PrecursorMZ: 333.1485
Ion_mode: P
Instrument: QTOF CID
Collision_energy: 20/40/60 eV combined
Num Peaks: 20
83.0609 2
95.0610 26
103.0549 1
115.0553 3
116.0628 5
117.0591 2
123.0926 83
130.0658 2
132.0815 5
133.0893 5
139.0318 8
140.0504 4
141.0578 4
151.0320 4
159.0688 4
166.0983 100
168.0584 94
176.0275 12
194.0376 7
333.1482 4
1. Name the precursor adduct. [M+H]+
2. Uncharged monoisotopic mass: 332.1404
3. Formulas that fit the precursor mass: C14H22ClFN4O2 (-0.9 ppm), C17H21ClN4O (+2.5 ppm), C16H26Cl2N2O (-3.0 ppm), C17H26F2S2 (-9.6 ppm); 58 CHNOPSFCl formulas within 10 ppm
4. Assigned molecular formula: C17H21ClN4O
5. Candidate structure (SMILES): Cc1cc(CC(C)NC(=O)N2CCc3ccc(Cl)cc3C2)n[nH]1
